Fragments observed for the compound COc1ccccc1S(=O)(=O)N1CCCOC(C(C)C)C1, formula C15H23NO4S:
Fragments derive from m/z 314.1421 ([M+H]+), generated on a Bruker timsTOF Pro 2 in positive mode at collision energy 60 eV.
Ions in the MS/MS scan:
strong (>30%): 77.0397 [C6H5+]
medium (5-30%): 128.1081 [C7H14NO+] 79.0551 [C6H7+] 95.0504 [C6H7O+]
weak (<5%): 92.0266 [C6H4O+] 84.0813 [C5H10N+] 123.0456 110.0975 [C7H12N+] 98.0977 [C6H12N+]
CCS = 164.0
